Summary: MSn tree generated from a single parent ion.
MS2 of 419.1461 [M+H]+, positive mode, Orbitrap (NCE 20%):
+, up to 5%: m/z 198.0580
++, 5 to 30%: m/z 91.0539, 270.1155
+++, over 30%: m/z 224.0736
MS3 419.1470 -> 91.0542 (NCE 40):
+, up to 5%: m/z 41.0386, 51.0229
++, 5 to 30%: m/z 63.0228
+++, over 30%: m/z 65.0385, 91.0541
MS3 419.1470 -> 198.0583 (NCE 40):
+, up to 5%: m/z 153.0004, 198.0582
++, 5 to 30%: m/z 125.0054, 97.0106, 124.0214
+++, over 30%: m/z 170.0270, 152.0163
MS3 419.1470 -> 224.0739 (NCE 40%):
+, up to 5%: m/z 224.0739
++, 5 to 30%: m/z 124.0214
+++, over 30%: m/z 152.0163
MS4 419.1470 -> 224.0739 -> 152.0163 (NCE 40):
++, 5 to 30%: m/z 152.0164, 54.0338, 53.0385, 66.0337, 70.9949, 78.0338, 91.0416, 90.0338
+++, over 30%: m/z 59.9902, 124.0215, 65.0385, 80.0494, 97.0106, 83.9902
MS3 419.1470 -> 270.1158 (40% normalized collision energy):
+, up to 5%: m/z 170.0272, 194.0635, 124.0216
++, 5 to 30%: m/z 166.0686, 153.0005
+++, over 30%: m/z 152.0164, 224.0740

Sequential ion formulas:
C21H27N2O3S2+ -(C14H20N2O3S2)-> C7H7+
C21H27N2O3S2+ -(C12H15NOS)-> C9H12NO2S+
C21H27N2O3S2+ -(C10H13NOS)-> C11H14NO2S+ -(C4H8O)-> C7H6NOS+
C21H27N2O3S2+ -(C8H7NS)-> C13H20NO3S+
Q: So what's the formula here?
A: C21H26N2O3S2
Q: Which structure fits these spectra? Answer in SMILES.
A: CCOC(=O)c1c(NC(=S)NCc2ccccc2)sc2c1CC(C)(CC)OC2
